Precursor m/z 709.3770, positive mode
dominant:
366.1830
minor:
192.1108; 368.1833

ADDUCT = [2M+Na]+
FORMULA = C16H29N3O3S
PRECURSOR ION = C32H58N6NaO6S2+
SMILES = CC1CCCC(CS(=O)(=O)N2CCCC(N3CCNC3=O)C2)C1
INSTRUMENT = Bruker timsTOF Pro 2
COLLISION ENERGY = 60 eV
CCS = 258.9
